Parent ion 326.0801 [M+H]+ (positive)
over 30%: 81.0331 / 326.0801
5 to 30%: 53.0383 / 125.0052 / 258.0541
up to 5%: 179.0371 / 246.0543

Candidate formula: C16H12ClN5O
Write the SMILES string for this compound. Clc1ccccc1-n1ncc2c(NCc3ccco3)ncnc21
Which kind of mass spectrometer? Orbitrap ID-X
Which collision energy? NCE 20/30/60 merged
